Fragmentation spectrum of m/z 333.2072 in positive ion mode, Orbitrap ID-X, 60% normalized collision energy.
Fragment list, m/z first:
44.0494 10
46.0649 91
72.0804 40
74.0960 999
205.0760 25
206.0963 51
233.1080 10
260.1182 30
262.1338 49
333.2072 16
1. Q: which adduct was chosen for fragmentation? [M+H]+
2. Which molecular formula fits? C21H24N4
3. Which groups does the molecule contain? nitrile; benzene ring; pyridine
4. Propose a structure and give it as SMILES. CCN(C=Nc1nc2c(c(-c3ccccc3)c1C#N)CCCC2)CC
